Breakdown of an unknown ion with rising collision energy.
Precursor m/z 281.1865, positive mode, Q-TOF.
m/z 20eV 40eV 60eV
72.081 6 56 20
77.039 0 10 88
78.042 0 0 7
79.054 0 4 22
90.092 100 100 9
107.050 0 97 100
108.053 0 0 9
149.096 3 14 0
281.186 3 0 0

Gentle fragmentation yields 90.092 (C4H12NO+) as the main ion, while stronger fragmentation makes 107.050 (C7H7O+) the main ion.
Adduct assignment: [M+H]+
Major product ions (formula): 149.096 C10H13O+; 107.050 C7H7O+; 90.092 C4H12NO+; 79.054 C6H7+; 77.039 C6H5+; 72.081 C4H10N+
Top-ranked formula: C15H24N2O3
What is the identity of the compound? 3-[(2R)-1-hydroxypropan-2-yl]-3-methyl-1-{[3-(propan-2-yloxy)phenyl]methyl}urea
Tentative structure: CC(C)Oc1cccc(CNC(=O)N(C)C(C)CO)c1
